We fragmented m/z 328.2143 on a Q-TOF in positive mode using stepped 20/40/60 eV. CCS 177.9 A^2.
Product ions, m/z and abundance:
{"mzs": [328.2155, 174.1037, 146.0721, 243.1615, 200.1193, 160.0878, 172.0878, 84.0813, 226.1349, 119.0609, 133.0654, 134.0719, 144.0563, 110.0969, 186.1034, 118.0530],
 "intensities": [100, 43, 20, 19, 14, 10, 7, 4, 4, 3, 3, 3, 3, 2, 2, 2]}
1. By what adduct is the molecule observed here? [M+H]+
2. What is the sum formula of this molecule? C18H25N5O
3. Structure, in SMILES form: CC(C(=O)NC1CC1)N1CCCN(c2nc3ccccc3[nH]2)CC1
